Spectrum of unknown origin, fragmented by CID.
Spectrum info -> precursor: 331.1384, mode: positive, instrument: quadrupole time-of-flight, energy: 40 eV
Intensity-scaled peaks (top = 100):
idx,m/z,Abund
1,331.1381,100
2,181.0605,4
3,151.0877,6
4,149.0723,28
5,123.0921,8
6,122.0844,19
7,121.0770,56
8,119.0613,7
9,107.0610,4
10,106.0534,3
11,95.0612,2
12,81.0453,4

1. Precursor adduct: [M+H]+
2. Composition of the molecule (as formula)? C14H17F3N4O2
3. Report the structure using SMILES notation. n1ccn2c1CCCC2C(=O)N1CCN(CC(F)(F)F)C(=O)C1
